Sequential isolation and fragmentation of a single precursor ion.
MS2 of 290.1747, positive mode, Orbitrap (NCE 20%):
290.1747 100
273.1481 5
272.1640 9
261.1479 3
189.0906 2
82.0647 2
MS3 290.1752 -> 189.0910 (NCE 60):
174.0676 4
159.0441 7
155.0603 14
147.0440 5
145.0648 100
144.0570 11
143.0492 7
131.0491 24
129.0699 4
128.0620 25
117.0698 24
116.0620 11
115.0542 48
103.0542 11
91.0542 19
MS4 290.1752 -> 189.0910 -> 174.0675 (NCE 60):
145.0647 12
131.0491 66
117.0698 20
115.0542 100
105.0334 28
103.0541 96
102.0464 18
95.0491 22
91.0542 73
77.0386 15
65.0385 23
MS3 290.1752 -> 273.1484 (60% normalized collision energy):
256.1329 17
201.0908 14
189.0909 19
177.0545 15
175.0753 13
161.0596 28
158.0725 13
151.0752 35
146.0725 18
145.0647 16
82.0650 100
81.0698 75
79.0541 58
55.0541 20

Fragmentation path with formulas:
C17H24NO3+ -(C5H11NO)-> C12H13O2+ -(CH3)-> C11H10O2+
C17H24NO3+ -(H3N)-> C17H21O3+
ADDUCT: [M+H]+
FORMULA: C17H23NO3
CLASS: Indanes / Indanones
SMILES: COc1cc2c(cc1OC)C(=O)C(CC1CCNCC1)C2
